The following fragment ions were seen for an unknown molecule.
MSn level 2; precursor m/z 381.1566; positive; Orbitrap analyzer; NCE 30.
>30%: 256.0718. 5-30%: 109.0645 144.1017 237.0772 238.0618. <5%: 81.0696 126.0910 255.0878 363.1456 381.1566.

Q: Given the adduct [M+H]+, what is the neutral mass? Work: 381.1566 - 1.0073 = 380.1493 Da.
Exam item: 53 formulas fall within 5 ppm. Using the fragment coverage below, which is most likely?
C12H22ClFN8O3 +1.5 ppm, 100%
C18H25N2O5P -2.1 ppm, 100%
C20H20N4O4 +2.3 ppm, 100%
Tied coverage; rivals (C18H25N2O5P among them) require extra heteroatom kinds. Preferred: C20H20N4O4, +2.3 ppm, RDBE 13.
Reading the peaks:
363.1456 C20H19N4O3+, loss of water (H2O)
238.0618 C13H8N3O2+, loss of C7H13NO2
237.0772 C13H9N4O+, loss of C7H12O3
144.1017 C7H14NO2+, loss of C13H7N3O2
126.0910 C7H12NO+, loss of C13H9N3O3
109.0645 C7H9O+, loss of C13H12N4O3
Solution: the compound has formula C20H20N4O4 and SMILES O=C(NC1CCCCC1C(=O)O)c1c[nH]n2c(=O)cc(-c3ccccc3)nc12.
Note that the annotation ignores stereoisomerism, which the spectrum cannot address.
